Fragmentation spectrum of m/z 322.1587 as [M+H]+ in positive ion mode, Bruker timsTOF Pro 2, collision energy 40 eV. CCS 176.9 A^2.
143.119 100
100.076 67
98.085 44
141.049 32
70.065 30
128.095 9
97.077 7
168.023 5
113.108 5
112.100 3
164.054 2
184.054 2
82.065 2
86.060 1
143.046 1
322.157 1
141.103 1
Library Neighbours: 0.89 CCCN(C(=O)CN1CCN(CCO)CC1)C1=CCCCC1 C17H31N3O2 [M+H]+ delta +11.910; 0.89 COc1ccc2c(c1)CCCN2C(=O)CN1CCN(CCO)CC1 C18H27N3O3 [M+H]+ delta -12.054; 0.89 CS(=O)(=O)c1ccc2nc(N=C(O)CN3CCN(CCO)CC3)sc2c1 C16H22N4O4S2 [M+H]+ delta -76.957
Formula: C16H23N3O2S
Fragments: 143.119 C7H15N2O+; 141.049 C6H9N2S+; 128.095 C6H12N2O+; 113.108 C6H13N2+; 100.076 C5H10NO+; 98.085 C5H10N2+; 97.077 C5H9N2+; 70.065 C4H8N+
Smiles: O=C(CN1CCN(CCO)CC1)N1CCSc2ccccc21
